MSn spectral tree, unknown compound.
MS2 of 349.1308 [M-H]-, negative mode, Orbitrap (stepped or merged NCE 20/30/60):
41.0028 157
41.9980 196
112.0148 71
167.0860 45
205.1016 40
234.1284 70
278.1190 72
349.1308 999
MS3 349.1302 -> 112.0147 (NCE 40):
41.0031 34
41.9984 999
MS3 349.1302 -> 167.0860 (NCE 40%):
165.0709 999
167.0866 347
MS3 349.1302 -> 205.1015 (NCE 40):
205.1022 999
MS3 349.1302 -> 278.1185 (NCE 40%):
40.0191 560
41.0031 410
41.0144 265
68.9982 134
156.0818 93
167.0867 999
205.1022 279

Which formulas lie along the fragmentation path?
C19H17N4O3- -(C16H15NO)-> C3H2N3O2-
C19H17N4O3- -(C6H6N4O3)-> C13H11-
Q: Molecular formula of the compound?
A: C19H18N4O3
Q: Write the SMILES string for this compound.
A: O=C(NCCC(c1ccccc1)c1ccccc1)c1n[nH]c(=O)[nH]c1=O
Q: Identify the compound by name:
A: N-(3,3-diphenylpropyl)-3,5-dioxo-2,3,4,5-tetrahydro-1,2,4-triazine-6-carboxamide
